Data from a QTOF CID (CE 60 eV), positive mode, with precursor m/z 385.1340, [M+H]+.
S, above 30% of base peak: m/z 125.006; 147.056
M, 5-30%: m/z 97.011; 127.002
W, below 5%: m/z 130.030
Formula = C19H20N4O3S
Name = N-ethyl-2-[(5-methylthiophen-2-yl)formamido]-N-[(4-oxo-3,4-dihydroquinazolin-2-yl)methyl]acetamide
Smiles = CCN(Cc1nc2ccccc2c(=O)[nH]1)C(=O)CNC(=O)c1ccc(C)s1
